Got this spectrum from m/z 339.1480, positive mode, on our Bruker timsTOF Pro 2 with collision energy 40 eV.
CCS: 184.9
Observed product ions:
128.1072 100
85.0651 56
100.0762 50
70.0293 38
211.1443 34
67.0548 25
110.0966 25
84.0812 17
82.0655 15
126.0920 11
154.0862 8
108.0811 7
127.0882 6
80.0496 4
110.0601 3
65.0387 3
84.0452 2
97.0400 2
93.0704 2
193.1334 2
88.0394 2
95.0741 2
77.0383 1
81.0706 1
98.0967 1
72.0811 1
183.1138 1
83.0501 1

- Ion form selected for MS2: [M+H]+
- Annotate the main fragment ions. 211.1443 C11H19N2O2+, 128.1072 C7H14NO+, 100.0762 C5H10NO+, 85.0651 C5H9O+, 70.0293 C3H4NO+
- Name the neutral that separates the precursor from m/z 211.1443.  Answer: C6H5ClO
- Elemental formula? C17H23ClN2O3
- Identify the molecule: N-[(2S)-2-(4-chlorophenoxy)propyl]-5-oxa-8-azaspiro[3.5]nonane-8-carboxamide
- Can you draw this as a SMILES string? O(c1ccc(Cl)cc1)C(C)CNC(=O)N1CCOC2(CCC2)C1
